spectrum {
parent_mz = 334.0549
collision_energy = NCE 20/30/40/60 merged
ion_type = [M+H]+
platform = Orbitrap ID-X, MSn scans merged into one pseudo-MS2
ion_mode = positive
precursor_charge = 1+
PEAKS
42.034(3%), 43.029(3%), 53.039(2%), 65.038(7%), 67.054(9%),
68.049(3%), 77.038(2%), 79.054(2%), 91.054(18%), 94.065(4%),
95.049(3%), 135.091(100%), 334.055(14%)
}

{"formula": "C15H16BrN3O", "smiles": "Cn1nc(CNC(=O)c2cccc(Br)c2)cc1C1CC1"}
